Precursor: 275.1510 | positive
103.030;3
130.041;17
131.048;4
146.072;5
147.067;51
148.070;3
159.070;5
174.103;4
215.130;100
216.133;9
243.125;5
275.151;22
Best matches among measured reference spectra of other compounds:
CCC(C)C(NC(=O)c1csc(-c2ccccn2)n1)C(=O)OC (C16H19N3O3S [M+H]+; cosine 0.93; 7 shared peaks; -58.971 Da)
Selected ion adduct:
[M+H]+
Based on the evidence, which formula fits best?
C14H18N4O2
SMILES:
COC(=O)C(Nc1ccc2nccnc2n1)C(C)(C)C
MS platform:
Bruker timsTOF Pro 2
CE:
20/40/60 eV combined
Collision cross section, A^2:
162.5
